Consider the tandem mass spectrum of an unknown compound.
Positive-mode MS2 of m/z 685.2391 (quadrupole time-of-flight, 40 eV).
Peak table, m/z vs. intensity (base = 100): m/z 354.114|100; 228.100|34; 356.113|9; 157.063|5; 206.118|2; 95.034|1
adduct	[2M+Na]+
fragments	354.114 C18H21NNaO3S+; 228.100 C12H15NNaO2+; 157.063 C9H10NaO+
formula	C18H21NO3S
name	N-[2-(benzenesulfinyl)ethyl]-2-(2,5-dimethylphenoxy)acetamide
smiles	Cc1ccc(C)c(OCC(=O)NCCS(=O)c2ccccc2)c1
